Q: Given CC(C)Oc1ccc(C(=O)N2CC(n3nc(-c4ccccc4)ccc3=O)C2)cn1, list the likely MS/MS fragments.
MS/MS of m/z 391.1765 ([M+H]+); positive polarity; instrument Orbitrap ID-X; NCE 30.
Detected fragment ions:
major [over 30%] | 177.066	229.097	349.129
moderate [5 to 30%] | 122.024	151.050	173.071	199.087	211.087	228.113
minor [up to 5%] | 105.070	149.023	149.071	158.060	164.070	391.176
